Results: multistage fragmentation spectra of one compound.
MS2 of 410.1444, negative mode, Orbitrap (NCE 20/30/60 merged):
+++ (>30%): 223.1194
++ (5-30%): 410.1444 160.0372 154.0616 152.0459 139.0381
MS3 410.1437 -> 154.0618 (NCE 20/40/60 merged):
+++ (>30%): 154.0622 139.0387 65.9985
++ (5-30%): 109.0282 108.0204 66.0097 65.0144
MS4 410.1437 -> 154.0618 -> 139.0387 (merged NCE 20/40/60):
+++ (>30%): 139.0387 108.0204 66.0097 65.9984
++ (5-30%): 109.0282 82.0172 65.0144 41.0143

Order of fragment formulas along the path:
C18H19F3N5O3- -(C12H11F3N2O)-> C6H8N3O2- -(CH3)-> C5H5N3O2-
adduct: [M-H]-
formula: C18H20F3N5O3
smiles: COc1cc(N2CCN(C(=O)Nc3cccc(C(F)(F)F)c3)CC2)nc(OC)n1
